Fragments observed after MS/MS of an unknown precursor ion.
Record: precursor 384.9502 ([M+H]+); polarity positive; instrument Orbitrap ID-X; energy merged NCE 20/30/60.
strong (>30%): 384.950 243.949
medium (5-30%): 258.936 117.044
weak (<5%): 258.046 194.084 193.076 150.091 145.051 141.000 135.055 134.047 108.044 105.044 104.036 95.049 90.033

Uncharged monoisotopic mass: 383.9429. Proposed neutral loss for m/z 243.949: C6H5O2S. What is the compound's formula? C13H9IN2O2S. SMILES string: O=S(=O)(c1ccccc1)n1c(I)cc2cccnc21.
